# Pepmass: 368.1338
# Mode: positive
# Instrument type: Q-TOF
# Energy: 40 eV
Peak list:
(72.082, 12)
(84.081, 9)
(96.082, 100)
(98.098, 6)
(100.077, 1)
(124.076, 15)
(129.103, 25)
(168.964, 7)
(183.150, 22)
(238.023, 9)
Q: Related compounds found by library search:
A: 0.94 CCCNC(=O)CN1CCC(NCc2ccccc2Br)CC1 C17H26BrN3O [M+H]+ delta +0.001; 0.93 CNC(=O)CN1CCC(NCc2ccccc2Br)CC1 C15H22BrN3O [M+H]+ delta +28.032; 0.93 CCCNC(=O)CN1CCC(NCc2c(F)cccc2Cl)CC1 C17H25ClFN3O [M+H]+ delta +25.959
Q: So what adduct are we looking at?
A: [M+H]+
Q: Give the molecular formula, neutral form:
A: C17H26BrN3O
Q: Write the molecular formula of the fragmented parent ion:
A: C17H27BrN3O+
Q: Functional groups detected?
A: amide; secondary amine; tertiary amine; benzene ring; piperidine; aryl bromide
Q: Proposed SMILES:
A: C(CC)NC(=O)CN1CCC(NCc2cccc(Br)c2)CC1
